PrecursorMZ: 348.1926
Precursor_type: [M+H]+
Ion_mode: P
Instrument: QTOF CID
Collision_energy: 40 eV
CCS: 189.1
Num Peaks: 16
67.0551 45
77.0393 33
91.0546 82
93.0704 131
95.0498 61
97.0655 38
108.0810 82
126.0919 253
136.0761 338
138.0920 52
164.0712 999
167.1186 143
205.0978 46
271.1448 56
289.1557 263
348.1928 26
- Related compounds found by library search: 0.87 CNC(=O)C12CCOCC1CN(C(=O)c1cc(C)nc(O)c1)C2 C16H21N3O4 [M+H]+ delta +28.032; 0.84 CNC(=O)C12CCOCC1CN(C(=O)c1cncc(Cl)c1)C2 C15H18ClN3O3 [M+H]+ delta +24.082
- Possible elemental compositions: C18H25N3O4 (+2.4 ppm), C16H30NO5P (-2.4 ppm), C18H26ClN5 (-6.8 ppm), C13H23F2N7O2 (-8.1 ppm); 34 CHNOPSFCl formulas within 10 ppm
- Assigned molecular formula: C18H25N3O4
- What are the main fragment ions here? 289.1557 C16H21N2O3+, 164.0712 C9H10NO2+, 136.0761 C8H10NO+
- Can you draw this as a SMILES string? CNC(=O)C12CCOCC1CN(C(=O)c1cc(O)nc(C(C)C)c1)C2
